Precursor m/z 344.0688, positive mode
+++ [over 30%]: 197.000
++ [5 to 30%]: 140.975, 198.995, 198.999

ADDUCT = [M+H-CH3OH]+
FORMULA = C19H18ClNO5
SMILES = COC(=O)C(Cc1ccccc1)NC(=O)c1cc(Cl)c2c(c1)OCCO2
INSTRUMENT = Bruker timsTOF Pro 2
COLLISION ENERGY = 40 eV
CCS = 177.7
